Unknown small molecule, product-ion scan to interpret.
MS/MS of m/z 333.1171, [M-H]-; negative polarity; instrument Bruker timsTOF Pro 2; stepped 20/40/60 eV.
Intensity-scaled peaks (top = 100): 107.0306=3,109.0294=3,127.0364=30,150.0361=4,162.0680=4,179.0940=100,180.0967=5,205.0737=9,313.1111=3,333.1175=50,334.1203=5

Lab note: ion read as [M-H]-, so M = 333.1171 + 1.0073 = 334.1244 Da.
Entry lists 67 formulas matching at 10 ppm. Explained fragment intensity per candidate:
C16H16F2N4O2 +0.7 ppm, 97%
C13H17F3N4O3 -2.7 ppm, 97%
C14H21F2N2O3P -4.2 ppm, 97%
C9H13F3N10O +5.3 ppm, 97%
The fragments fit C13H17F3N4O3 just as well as C16H16F2N4O2, but the true formula is C16H16F2N4O2 (+0.7 ppm, RDBE 10).
MS2 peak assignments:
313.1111 C16H14FN4O2-, loss of hydrogen fluoride (FH)
205.0737 C9H9N4O2-, loss of C7H6F2
179.0940 C8H11N4O-, loss of C8H4F2O
150.0361 C8H5FNO-, loss of C8H10FN3O
127.0364 C7H5F2-, loss of C9H10N4O2
107.0306 C7H4F-, loss of C9H11FN4O2
All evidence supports C16H16F2N4O2 with the connectivity O=C(Cc1cccc(F)c1F)NC1CCN(c2ncc[nH]c2=O)C1.
